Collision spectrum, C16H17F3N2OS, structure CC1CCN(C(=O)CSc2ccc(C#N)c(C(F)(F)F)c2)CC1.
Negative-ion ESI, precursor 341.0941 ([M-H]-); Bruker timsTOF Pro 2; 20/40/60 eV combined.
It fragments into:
- mz = 144.999 | y = 3
- mz = 170.021 | y = 3
- mz = 173.981 | y = 2
- mz = 174.989 | y = 9
- mz = 193.988 | y = 49
- mz = 194.996 | y = 4
- mz = 213.995 | y = 95
- mz = 215.002 | y = 100
- mz = 241.990 | y = 57
- mz = 341.095 | y = 40
Collision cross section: 176.5
